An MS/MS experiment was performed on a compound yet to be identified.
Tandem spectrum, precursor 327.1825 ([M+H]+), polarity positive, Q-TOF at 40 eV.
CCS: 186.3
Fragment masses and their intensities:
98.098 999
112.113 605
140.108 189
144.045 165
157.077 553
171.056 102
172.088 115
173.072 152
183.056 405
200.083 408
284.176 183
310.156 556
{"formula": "C18H22N4O2", "smiles": "c1cccc(-c2nn(CC(=O)N3CCC(C)CC3)cc2C(N)=O)c1", "name": "1-[2-(4-methylpiperidin-1-yl)-2-oxoethyl]-3-phenyl-1H-pyrazole-4-carboxamide"}
